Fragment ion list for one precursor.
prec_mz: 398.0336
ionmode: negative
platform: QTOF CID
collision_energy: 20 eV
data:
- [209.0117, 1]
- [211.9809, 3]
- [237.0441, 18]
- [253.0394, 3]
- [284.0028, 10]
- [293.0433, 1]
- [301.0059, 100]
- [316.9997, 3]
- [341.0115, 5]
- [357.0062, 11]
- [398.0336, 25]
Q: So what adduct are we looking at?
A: [M-H]-
Q: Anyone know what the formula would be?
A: C14H14ClN5O5S
Q: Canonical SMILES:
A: CCOC(=O)c1c(Cl)c2ncc(S(=O)(=O)Nc3nonc3C)cc2n1C
